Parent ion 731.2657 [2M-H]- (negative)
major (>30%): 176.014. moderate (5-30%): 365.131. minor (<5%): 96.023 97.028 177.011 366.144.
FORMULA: C16H22N4O4S
FRAGMENTS: 176.014 C4H6N3O3S-
SMILES: C(Cc1c(C)cc(C)cc1C)NC(=O)Nc1nc(CS(C)(=O)=O)no1
INSTRUMENT: Bruker timsTOF Pro 2
COLLISION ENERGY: 60 eV
CCS: 271.8
